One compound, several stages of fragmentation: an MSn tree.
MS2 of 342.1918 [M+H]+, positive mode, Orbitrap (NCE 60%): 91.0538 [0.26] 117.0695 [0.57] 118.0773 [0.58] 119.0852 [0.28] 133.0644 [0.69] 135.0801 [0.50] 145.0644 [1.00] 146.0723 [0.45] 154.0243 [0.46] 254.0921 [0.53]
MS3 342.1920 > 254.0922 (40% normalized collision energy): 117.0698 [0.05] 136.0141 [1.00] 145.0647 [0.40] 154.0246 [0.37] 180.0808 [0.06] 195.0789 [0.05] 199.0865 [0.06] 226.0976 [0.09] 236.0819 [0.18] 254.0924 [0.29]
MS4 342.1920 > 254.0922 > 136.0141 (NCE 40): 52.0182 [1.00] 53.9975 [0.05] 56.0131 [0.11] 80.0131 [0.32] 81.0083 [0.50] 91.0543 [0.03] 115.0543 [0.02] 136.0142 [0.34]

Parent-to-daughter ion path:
C18H24N5O2+ -(C4H12N2)-> C14H12N3O2+ -(C9H10)-> C5H2N3O2+
Deduce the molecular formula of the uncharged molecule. C18H23N5O2. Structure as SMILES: CNCc1c(C)cc(C(=O)Nc2cn[nH]c2C(=O)NC2CC2)cc1C.
